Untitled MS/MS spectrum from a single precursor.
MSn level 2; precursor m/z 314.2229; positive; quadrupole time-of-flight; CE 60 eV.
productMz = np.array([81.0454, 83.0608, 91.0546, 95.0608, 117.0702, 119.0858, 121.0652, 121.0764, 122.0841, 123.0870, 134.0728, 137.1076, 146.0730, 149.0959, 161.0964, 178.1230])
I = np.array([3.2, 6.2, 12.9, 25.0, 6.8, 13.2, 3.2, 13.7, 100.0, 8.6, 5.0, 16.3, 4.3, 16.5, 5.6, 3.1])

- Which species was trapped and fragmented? [M+H]+
- Which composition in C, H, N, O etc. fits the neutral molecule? C19H27N3O
- Which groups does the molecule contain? methoxy, tertiary amine, benzene ring, pyrazole
- Suggested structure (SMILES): COc1cccc2c1CCN(Cc1c[nH]nc1C(C)(C)C)CC2
